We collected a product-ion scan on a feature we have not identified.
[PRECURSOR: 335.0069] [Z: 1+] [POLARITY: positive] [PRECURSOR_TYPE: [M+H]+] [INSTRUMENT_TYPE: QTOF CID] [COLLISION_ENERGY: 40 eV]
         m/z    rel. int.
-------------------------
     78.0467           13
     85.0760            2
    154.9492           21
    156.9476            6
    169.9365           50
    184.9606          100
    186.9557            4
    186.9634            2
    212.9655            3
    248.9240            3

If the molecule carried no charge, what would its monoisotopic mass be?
333.9987
Predicted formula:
C11H15BrN2O3S
Deduced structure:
COc1ccc(Br)c(S(=O)(=O)N2CCC(N)C2)c1
